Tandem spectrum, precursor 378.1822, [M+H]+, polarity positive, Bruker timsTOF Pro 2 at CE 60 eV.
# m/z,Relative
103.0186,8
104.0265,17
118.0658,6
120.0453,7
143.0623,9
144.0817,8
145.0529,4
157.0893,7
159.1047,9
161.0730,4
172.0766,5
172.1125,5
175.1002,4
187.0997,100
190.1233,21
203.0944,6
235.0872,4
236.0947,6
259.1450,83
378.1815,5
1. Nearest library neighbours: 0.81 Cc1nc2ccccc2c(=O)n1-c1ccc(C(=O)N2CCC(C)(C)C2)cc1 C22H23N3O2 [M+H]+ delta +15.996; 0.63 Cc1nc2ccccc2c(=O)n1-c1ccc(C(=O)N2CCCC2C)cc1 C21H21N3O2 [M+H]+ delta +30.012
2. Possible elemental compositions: C22H23N3O3 (+2.6 ppm), C14H27F4N3O2S (-2.9 ppm), C17H29FNO5P (-4.8 ppm), C15H28FN5OS2 (+7.9 ppm), C16H28FN3O4S (-9.4 ppm); 70 CHNOPSFCl formulas within 10 ppm
3. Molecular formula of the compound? C22H23N3O3
4. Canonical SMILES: Cc1nc2ccccc2c(=O)n1-c1ccc(C(=O)N2CC(C)C(CO)C2)cc1
5. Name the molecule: 3-{4-[(3S,4S)-3-(hydroxymethyl)-4-methylpyrrolidine-1-carbonyl]phenyl}-2-methyl-3,4-dihydroquinazolin-4-one
